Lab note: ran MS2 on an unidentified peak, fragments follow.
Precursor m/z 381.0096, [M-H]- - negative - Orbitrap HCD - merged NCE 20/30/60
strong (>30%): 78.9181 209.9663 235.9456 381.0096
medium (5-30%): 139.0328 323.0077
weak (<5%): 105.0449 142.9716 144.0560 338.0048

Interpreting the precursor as [M-H]- gives M = 381.0096 + 1.0073, i.e. 382.0169 Da.
The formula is C16H11BrN6O (-2.3 ppm, RDBE 14).
Can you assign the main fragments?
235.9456 C8H3BrN3O-, loss of C8H7N3
209.9663 C7H5BrN3-, loss of C9H5N3O
144.0560 C8H6N3-, loss of C8H4BrN3O
78.9181 Br-, loss of C16H10N6O; bromide
Here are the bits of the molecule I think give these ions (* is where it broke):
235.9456 *C(=O)Nc1n[nH]c2cc(Br)ccc12
209.9663 *Nc1n[nH]c2cc(Br)ccc12
144.0560 *c1cc(-c2cccnc2)n[nH]1
So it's O=C(Nc1n[nH]c2cc(Br)ccc12)c1cc(-c2cccnc2)n[nH]1, which fits C16H11BrN6O.
